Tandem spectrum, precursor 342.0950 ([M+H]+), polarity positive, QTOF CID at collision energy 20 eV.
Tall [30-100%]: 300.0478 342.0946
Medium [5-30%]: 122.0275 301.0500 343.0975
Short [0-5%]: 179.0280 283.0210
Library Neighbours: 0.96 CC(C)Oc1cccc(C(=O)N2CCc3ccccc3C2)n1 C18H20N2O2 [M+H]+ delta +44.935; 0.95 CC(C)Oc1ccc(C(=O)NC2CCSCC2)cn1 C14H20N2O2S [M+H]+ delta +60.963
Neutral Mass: 341.0868
Candidate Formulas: C12H20ClNO8 (-0.1 ppm), C14H19N3O3S2 (+2.8 ppm), C13H22Cl2FN3S (-5.4 ppm); 83 CHNOPSFCl formulas within 10 ppm
Formula: C14H19N3O3S2
Fragments: 300.0478 C11H14N3O3S2+, 283.0210 C11H11N2O3S2+, 122.0275 C3H8NO2S+
Smiles: CC(C)n1c(SCCCS(N)(=O)=O)nc2ccccc2c1=O
